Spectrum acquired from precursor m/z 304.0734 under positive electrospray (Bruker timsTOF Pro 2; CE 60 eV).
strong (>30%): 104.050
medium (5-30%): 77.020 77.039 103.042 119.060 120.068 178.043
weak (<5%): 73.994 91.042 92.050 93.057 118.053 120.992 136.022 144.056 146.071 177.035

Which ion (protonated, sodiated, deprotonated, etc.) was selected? [M+H]+. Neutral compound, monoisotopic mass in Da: 303.0653. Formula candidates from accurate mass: C15H14NO4P (+0.3 ppm), C12H12F3N3OS (+2.7 ppm), C22H9NO (-7.6 ppm), C9H13N5O5S (+7.9 ppm); 54 CHNOPSFCl formulas within 10 ppm. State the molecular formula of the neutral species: C12H12F3N3OS. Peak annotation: 178.043 C8H8N3S+; 77.039 C6H5+; 77.020 C3H3F2+. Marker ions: 77.039 = phenyl. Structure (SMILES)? OC(CSc1nnc(-c2ccccc2)[nH]1)CC(F)(F)F.
